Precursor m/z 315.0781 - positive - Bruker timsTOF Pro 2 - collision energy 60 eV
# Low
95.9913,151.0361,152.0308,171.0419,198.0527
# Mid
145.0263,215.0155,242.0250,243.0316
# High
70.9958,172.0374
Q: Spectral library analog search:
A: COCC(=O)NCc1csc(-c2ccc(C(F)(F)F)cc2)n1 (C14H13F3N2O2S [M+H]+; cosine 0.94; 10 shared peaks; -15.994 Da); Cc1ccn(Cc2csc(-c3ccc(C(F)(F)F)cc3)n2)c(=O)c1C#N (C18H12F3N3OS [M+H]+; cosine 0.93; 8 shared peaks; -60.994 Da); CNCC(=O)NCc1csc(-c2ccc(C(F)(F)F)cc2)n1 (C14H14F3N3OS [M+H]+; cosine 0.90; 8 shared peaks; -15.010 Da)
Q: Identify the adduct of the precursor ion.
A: [M+H]+
Q: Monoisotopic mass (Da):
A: 314.0701
Q: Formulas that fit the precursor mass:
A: C14H13F3N2OS (+2.4 ppm), C19H10F4 (-3.3 ppm), C17H12F2N2S (+6.0 ppm), C12H20Cl2O5 (+6.5 ppm), C15H14F3O2P (+7.9 ppm); 72 CHNOPSFCl formulas within 10 ppm
Q: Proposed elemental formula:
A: C14H13F3N2OS
Q: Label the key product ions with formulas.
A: 243.0316 C11H8F3NS+; 242.0250 C11H7F3NS+; 145.0263 C7H4F3+
Q: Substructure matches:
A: amide; benzene ring; thiazole; trifluoromethyl
Q: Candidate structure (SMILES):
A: CN(C)C(=O)Cc1csc(-c2cccc(C(F)(F)F)c2)n1
